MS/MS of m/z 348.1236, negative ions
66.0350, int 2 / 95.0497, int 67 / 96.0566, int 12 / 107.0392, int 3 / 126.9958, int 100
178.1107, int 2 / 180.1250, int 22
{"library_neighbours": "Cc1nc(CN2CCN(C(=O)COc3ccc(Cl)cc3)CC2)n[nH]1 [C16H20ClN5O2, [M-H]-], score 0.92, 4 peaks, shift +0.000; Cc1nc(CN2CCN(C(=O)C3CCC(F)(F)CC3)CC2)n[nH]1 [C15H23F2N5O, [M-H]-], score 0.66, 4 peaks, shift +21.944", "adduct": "[M-H]-", "formula": "C16H20ClN5O2", "smiles": "Cc1nc(CN2CCN(C(=O)COc3ccccc3Cl)CC2)n[nH]1", "name": "2-(2-chlorophenoxy)-1-{4-[(5-methyl-1H-1,2,4-triazol-3-yl)methyl]piperazin-1-yl}ethan-1-one", "instrument": "Bruker timsTOF Pro 2", "collision_energy": "60 eV", "ccs": "178.5"}
